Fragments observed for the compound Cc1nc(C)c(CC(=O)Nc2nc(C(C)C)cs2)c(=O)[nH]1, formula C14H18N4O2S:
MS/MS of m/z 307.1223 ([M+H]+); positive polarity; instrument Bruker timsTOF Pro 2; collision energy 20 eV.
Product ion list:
mz_array: [121.065, 137.071, 143.064, 165.066, 307.123]
intensity_array: [3, 24, 100, 32, 19]
ion: [null, "C7H9N2O+", "C6H11N2S+", "C8H9N2O2+", "C14H19N4O2S+"]
CCS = 172.3
